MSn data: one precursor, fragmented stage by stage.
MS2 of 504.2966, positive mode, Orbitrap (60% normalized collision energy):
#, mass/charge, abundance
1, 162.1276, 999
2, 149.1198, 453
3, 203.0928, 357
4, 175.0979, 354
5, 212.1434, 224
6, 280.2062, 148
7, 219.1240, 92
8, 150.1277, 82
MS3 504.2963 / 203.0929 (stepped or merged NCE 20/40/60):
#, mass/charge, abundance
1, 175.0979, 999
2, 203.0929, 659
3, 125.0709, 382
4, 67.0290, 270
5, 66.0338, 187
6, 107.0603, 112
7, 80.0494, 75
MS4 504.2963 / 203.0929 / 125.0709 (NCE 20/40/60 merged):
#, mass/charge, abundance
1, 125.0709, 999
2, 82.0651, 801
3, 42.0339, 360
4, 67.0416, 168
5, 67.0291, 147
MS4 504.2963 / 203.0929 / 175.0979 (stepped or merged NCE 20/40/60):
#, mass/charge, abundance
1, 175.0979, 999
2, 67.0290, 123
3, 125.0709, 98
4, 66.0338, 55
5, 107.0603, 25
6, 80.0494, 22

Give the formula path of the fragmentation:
C29H38N5O3+, minus C19H27NO2 gives C10H11N4O+, minus CO gives C9H11N4+
{"adduct": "[M+H]+", "formula": "C29H37N5O3", "smiles": "CCc1cc(CCC2(C3CCCC3)CC(O)=C(Cc3nc4nc(C)cc(C)n4n3)C(=O)O2)cc(CC)n1", "name": "Filibuvir"}
